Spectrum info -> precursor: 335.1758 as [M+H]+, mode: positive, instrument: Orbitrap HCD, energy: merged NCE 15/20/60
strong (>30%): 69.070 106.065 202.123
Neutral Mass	334.1681
Precursor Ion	C21H23N2O2+
Formula	C21H22N2O2
Rdbe	12
Smiles	N#CCc1ccc(OCc2cccc(NC(=O)C3CCCC3)c2)cc1
